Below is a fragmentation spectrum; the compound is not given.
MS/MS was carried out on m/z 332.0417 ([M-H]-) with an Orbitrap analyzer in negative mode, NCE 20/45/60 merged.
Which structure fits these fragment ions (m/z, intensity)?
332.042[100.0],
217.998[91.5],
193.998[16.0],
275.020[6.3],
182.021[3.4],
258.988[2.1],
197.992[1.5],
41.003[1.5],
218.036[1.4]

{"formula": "C13H11ClF3N3O2", "rdbe": "8", "groups": "aniline nitrogen, benzene ring, pyrimidine, trifluoromethyl, aryl chloride", "name": "6-[4-chloro-3-(trifluoromethyl)anilino]-1,3-dimethyl-2,4(1H,3H)-pyrimidinedione", "smiles": "c1cc(Cl)c(C(F)(F)F)cc1Nc1cc(=O)n(C)c(=O)n1C"}
